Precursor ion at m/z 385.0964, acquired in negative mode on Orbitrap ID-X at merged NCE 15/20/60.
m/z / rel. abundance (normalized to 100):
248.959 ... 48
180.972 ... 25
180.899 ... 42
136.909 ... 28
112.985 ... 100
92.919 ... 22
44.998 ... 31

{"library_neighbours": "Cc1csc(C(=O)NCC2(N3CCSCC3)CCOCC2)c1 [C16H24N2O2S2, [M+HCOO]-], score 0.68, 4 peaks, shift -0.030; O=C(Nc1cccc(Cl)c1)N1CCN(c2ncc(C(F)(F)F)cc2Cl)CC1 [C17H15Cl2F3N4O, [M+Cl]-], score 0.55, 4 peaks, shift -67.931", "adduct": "[M+Cl]-", "candidate_formulas": "C20H18N2O4 (+1.0 ppm), C13H18N8O2S (-1.0 ppm), C10H24FN2O8P (+4.5 ppm); 41 CHNOPSFCl formulas within 5 ppm", "formula": "C20H18N2O4", "precursor_ion": "C20H18ClN2O4-", "smiles": "c1ccccc1OCC(=O)Nc1cccc(C(=O)NCc2ccco2)c1"}
